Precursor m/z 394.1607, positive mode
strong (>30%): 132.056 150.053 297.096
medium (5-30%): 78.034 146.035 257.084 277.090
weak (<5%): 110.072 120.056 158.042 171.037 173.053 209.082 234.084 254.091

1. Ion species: [M+H]+
2. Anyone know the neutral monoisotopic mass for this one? 393.1525
3. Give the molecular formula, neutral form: C17H18F3N7O
4. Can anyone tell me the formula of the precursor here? C17H19F3N7O+
5. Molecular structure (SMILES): CCn1ncnc1CN1CCC(c2nc(-c3ccccn3)no2)(C(F)(F)F)C1
6. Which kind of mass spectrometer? Bruker timsTOF Pro 2
7. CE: 40 eV
8. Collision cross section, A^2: 181.8
